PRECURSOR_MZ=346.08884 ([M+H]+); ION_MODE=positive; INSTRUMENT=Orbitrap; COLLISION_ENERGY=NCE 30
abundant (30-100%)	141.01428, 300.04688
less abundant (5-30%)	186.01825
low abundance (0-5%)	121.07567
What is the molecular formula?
C18H13F2NO4
SMILES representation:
CCOC(=O)c1oc2ccccc2c1NC(=O)c1c(F)cccc1F
